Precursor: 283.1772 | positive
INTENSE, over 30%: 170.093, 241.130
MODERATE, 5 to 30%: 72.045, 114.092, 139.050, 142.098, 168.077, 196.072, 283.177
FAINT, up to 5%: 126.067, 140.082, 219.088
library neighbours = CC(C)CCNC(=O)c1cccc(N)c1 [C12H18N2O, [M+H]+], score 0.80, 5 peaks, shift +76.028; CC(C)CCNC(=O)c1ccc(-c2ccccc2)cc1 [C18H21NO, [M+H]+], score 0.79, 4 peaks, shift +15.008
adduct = [M+H]+
formula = C13H22N4O3
groups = lactam; urea; piperazine
smiles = CCN(C(=O)N1CCN2C(=O)C(=O)NCC2C1)C(C)C
instrument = Bruker timsTOF Pro 2
collision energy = 20 eV
ccs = 165.5
